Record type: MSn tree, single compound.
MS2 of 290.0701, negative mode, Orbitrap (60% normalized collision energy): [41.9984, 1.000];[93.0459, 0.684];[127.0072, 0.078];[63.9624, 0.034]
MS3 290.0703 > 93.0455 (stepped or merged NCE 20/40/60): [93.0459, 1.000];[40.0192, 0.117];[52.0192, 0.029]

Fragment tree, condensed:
C14H13ClN3O2- -(C9H8ClNO2)-> C5H5N2-
{"adduct": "[M-H]-", "formula": "C14H14ClN3O2", "name": "5-(4-CHLORO-2-METHOXYBENZOYL)-4,5,6,7-TETRAHYDRO-1H-IMIDAZO[4,5-C]PYRIDINE", "smiles": "COc1cc(Cl)ccc1C(=O)N1CCc2nc[nH]c2C1"}
